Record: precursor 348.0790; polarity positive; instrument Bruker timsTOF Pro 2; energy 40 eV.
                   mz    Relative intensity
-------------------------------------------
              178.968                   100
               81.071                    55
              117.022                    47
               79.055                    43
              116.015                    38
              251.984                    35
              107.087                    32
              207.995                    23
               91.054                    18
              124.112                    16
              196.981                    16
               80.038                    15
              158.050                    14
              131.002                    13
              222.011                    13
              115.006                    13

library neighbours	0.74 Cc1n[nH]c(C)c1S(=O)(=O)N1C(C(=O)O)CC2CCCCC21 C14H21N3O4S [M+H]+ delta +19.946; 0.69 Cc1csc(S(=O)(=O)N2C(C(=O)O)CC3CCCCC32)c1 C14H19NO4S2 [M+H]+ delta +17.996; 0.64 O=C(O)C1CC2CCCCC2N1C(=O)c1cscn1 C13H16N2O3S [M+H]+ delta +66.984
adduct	[M+H]+
formula	C13H18ClN3O4S
fragments	178.968 C4H4ClN2O2S+, 117.022 C4H6ClN2+, 81.071 C6H9+
groups	carboxylic acid, sulfonamide, pyrrolidine, pyrazole, aryl chloride
smiles	Cn1ncc(Cl)c1S(=O)(=O)N1C(C(=O)O)CC2CCCCC21
